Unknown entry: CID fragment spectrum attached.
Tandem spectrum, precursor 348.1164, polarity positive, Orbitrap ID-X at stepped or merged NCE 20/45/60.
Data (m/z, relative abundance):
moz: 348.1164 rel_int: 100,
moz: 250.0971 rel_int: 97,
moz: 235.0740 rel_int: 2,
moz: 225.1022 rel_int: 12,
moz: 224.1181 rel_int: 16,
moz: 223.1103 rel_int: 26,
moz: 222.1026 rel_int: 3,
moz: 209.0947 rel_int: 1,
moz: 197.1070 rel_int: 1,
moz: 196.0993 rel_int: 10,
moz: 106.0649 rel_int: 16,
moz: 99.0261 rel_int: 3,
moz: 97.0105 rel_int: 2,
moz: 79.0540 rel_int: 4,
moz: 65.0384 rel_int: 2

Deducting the [M+H]+ adduct from the precursor gives 348.1164 - 1.0073 = 347.1091 Da.
Of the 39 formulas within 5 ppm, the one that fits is C20H17N3OS (-0.3 ppm, RDBE 14).
The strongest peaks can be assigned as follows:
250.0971 C15H12N3O+, loss of C5H6S
224.1181 C14H14N3+, loss of C6H4OS
223.1103 C14H13N3+, loss of C6H5OS
106.0649 C7H8N+, loss of C13H10N2OS
99.0261 C5H7S+, loss of C15H11N3O
79.0540 C6H7+, loss of C14H11N3OS
The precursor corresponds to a C20H17N3OS species with structure Cc1ccc2nc(-c3ccc(NC(=O)Cc4cccs4)cc3)[nH]c2c1.
